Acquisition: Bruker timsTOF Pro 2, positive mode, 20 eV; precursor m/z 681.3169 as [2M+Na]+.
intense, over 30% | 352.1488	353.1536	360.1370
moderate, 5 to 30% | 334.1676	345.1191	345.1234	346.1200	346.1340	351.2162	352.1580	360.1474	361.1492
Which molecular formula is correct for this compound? C19H23NO4
Which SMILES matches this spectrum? CC1CN(C(=O)C2CC23CCOc2ccccc23)CC1(C)C(=O)O
